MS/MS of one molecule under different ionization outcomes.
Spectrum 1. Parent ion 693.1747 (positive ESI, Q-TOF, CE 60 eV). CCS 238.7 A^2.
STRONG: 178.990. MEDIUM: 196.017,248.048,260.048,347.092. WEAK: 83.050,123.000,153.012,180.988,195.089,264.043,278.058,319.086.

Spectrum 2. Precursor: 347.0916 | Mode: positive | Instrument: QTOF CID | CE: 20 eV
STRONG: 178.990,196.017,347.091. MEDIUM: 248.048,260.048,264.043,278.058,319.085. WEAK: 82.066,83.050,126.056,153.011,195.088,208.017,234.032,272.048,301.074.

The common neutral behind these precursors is 346.0837 from 693.1747 as [2M+H]+; 346.0843 from 347.0916 as [M+H]+.
- Formula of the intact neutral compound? C16H15ClN4O3
- Assign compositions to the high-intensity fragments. from the [2M+H]+ precursor, 260.048 C14H11ClNO2+; 248.048 C13H11ClNO2+; 196.017 C9H7ClNO2+; 178.990 C9H4ClO2+; 153.012 C8H6ClO+
- Connectivity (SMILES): O=C(c1cc2cc(Cl)ccc2o1)N1CCC(O)(Cn2ccnn2)C1
- Can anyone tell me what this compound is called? 1-(5-chloro-1-benzofuran-2-carbonyl)-3-[(1H-1,2,3-triazol-1-yl)methyl]pyrrolidin-3-ol
